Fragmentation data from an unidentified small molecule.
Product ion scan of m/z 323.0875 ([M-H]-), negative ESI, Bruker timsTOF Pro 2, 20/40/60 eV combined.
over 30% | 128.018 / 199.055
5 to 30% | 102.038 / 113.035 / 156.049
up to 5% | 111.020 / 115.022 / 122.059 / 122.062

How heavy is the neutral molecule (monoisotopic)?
324.0944
Formula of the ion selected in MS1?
C15H16FN2O3S-
Fragment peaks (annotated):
199.055 C8H11N2O2S-; 156.049 C7H10NOS-; 128.018 C5H6NOS-; 102.038 C4H8NS-
Composition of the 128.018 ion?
C5H6NOS-
To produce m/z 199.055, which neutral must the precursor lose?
C7H5FO
Molecular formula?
C15H17FN2O3S
What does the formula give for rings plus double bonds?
8
functional_groups:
amide, phenol, benzene ring, thiazole, aryl fluoride
Candidate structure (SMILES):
Cc1sc(=O)n(CCC(=O)NCc2ccc(O)c(F)c2)c1C
